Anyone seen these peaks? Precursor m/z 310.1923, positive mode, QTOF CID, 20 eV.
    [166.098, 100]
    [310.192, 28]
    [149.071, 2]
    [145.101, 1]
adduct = [M+H]+
formula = C19H23N3O
rdbe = 10
smiles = CCc1nnc(C)cc1C(=O)NC1(C)CCCc2ccccc21
